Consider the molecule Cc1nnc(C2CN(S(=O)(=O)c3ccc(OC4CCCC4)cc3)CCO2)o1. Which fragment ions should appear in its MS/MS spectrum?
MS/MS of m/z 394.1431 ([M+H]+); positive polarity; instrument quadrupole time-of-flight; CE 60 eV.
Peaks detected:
LARGE (>30%): 93.0339	109.0288
MEDIUM (5-30%): 121.0401	141.0009	156.9958
SMALL (<5%): 81.0338	111.0444	111.0553
Collision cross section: 194.2
